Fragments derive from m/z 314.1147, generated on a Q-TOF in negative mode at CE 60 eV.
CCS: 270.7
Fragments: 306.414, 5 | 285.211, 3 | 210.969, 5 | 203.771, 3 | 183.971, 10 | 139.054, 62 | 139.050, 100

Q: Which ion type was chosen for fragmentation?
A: [M-H]-
Q: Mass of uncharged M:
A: 315.1219
Q: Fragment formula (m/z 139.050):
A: C6H7N2O2-
Q: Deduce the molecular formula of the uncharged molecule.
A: C16H17N3O4
Q: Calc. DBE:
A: 10
Q: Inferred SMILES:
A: OC(=O)C(NC(=O)c1ccc(=O)n(C)n1)c1cc(C)cc(C)c1
